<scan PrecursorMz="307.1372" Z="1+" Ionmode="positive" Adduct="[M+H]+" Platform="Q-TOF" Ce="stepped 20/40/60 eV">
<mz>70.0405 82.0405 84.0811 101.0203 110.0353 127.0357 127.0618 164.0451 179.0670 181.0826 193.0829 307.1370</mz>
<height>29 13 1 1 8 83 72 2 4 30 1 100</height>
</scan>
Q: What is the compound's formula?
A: C15H16F2N4O
Q: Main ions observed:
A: 181.0826 C11H11F2+, 127.0618 C4H7N4O+, 127.0357 C7H5F2+
Q: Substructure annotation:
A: amide; benzene ring; aryl fluoride
Q: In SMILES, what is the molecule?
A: O=C(Cn1ccnn1)NC1(c2ccc(F)cc2F)CCCC1
Q: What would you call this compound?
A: N-[1-(2,4-difluorophenyl)cyclopentyl]-2-(1H-1,2,3-triazol-1-yl)acetamide
